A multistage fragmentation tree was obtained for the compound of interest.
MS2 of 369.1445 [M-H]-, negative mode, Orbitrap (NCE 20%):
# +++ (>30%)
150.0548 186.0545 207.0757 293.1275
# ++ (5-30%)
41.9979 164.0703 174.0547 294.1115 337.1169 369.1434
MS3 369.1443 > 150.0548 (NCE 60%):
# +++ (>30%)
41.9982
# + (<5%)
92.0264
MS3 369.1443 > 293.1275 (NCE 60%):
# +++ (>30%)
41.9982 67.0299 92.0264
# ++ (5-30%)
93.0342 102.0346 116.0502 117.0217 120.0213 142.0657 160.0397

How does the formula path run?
C20H21N2O5- -(C2H4O3)-> C18H17N2O2-
Question: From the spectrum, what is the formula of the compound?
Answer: C20H22N2O5
Question: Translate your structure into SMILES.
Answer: COC(=O)C(Cc1ccccc1)NC(=O)CNC(=O)c1ccc(OC)cc1
